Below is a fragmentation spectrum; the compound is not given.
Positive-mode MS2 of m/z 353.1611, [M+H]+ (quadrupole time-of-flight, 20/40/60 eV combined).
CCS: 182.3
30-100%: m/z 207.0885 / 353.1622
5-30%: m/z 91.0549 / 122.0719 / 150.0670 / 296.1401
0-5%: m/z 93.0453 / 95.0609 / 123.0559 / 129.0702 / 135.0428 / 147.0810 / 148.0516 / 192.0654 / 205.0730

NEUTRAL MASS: 352.1535
PRECURSOR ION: C19H21N4O3+
FRAGMENTS: 207.0885 C9H11N4O2+, 205.0730 C9H9N4O2+, 150.0670 C7H8N3O+, 91.0549 C7H7+
DIAGNOSTIC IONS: 91.0549 = benzyl/tropylium
FORMULA: C19H20N4O3
RDBE: 12
GROUPS: amide; benzene ring; pyridine; pyrimidine
NAME: N-{1,3-dimethyl-2,4-dioxo-1H,2H,3H,4H-pyrido[2,3-d]pyrimidin-6-yl}-4-phenylbutanamide
SMILES: Cn1c(=O)c2cc(NC(=O)CCCc3ccccc3)cnc2n(C)c1=O
